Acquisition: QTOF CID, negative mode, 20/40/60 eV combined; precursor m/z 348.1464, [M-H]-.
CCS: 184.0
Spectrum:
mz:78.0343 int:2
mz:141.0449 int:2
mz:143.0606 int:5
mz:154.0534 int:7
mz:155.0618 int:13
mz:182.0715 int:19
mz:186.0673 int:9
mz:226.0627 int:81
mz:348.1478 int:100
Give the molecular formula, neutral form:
C19H19N5O2
2D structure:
CN(Cc1cccnc1)C(=O)CNC(=O)c1cccc(-n2cccn2)c1
Compound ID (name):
N-methyl-2-{[3-(1H-pyrazol-1-yl)phenyl]formamido}-N-[(pyridin-3-yl)methyl]acetamide
